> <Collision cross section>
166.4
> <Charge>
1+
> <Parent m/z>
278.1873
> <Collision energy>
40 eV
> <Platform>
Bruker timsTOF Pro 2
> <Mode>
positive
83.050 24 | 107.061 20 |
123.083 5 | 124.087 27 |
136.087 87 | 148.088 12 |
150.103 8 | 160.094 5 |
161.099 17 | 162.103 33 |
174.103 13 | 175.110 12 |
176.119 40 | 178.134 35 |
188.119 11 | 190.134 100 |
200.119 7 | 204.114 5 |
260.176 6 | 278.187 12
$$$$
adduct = [M+H]+
formula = C15H23N3O2
smiles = Cc1cnc(N2CC(C)(C)OC3(CCOC3)C2)nc1C
